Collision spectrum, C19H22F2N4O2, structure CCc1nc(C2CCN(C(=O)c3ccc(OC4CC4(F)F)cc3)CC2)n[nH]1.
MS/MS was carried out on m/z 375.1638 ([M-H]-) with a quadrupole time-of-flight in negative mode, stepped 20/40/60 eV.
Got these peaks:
135.0801 (6), 150.1036 (26), 162.0557 (5), 162.1033 (7), 179.1298 (11), 299.1519 (26), 325.1681 (58), 375.1640 (100)
Collision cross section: 203.0
